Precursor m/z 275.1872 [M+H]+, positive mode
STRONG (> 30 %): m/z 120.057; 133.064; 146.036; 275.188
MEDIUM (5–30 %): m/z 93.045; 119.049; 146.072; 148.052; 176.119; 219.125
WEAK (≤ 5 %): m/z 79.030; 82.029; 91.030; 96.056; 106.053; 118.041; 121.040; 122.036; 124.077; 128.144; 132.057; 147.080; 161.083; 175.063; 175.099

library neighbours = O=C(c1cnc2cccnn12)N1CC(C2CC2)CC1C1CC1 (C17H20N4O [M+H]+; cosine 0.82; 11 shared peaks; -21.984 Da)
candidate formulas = C15H22N4O (+2.1 ppm), C12H23FN4O2 (-2.1 ppm), C15H30S2 (+3.8 ppm), C10H22F4N4 (+6.8 ppm); 8 CHNOPSFCl formulas within 10 ppm
formula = C15H22N4O
smiles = CCCCN(CCCC)C(=O)c1cnc2cccnn12
name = N,N-dibutylimidazo[1,2-b]pyridazine-3-carboxamide
instrument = Bruker timsTOF Pro 2
collision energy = 40 eV
ccs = 172.1
